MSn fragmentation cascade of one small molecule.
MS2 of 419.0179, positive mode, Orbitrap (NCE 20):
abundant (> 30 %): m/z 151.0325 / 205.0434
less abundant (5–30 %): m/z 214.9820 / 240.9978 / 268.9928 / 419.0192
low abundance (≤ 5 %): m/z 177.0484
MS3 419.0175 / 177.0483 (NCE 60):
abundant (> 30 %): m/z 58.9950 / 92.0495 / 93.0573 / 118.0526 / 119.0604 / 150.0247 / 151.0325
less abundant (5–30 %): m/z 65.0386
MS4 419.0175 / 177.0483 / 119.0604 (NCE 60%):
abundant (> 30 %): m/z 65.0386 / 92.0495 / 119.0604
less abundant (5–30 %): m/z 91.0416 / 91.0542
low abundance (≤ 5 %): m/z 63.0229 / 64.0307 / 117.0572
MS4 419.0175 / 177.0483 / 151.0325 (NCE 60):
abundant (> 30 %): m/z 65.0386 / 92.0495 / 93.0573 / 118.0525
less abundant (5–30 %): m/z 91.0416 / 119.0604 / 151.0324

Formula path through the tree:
C17H16BrN4O2S+, minus C8H7BrN2O2 gives C9H9N2S+, minus C2H2S gives C7H7N2+
C17H16BrN4O2S+, minus C8H7BrN2O2 gives C9H9N2S+, minus C2H2 gives C7H7N2S+
Ion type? [M+H]+
Based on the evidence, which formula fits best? C17H15BrN4O2S
Likely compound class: Organoheterocyclic compounds > Benzimidazoles
Compound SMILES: CC(Sc1nc2ccccc2[nH]1)C(=O)NN=Cc1cc(Br)ccc1O
Structure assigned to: KH7
